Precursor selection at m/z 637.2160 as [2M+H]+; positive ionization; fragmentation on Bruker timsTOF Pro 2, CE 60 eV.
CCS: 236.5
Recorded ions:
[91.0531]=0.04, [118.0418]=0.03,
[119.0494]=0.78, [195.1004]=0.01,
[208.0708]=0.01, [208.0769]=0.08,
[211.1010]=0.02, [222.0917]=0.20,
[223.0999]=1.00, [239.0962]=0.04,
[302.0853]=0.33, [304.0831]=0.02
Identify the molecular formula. C16H18N2O3S
Major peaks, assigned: 302.0853 C16H16NO3S+; 222.0917 C15H12NO+; 208.0769 C14H10NO+; 119.0494 C8H7O+; 91.0531 C7H7+
Fingerprint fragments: 91.0531 = benzyl/tropylium
What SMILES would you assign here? c1(CN)cccc(C(=O)Nc2ccc(C)c(S(C)(=O)=O)c2)c1
